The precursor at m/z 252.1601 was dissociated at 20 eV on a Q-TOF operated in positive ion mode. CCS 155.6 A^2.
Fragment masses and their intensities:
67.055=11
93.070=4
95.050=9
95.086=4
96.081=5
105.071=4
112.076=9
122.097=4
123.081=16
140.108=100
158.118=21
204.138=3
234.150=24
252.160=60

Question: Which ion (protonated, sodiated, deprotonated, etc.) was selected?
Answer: [M+H]+
Question: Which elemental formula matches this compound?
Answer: C14H21NO3
Question: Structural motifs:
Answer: amide, alcohol
Question: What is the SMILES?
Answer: O=C(NC1CC(O)C12CCOCC2)C1CC=CC1
